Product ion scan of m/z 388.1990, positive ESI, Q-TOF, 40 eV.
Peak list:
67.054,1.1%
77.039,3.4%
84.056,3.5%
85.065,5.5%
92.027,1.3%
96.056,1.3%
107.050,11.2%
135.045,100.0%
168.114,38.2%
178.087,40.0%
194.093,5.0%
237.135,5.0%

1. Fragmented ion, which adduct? [M+H]+
2. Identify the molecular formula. C19H25N5O4
3. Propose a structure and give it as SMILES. c1c(OC)cccc1C(=O)NCCNC(=O)Nc1cnn(CC2CCCO2)c1
